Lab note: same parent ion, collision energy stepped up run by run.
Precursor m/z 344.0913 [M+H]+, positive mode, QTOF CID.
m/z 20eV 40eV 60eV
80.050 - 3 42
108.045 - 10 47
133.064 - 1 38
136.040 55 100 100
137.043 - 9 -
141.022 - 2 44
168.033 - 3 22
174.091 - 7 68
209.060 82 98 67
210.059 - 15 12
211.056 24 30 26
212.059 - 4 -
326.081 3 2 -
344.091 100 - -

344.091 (C16H15ClN5O2+) is most intense at low collision energy but is overtaken by 136.040 (C7H6NO2+) at high collision energy.
fragments: 136.040 C7H6NO2+, 108.045 C6H6NO+, 80.050 C5H6N+
formula: C16H14ClN5O2
smiles: Cc1ccc(C(=O)Nc2ccc(-c3n[nH]c(C)n3)c(Cl)c2)c(=O)[nH]1
